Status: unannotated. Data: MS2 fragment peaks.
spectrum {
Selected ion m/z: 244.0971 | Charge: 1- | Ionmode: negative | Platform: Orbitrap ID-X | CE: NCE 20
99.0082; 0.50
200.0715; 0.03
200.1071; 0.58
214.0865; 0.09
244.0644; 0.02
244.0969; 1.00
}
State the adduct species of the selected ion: [M-H]-. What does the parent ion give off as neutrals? CH2O (formaldehyde) to 214.0865; CO2 (carbon dioxide) to 200.1071. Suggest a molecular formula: C14H15NO3. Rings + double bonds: 8. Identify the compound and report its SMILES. O=C(O)C1CC(=O)N(c2ccc3c(c2)CCC3)C1.
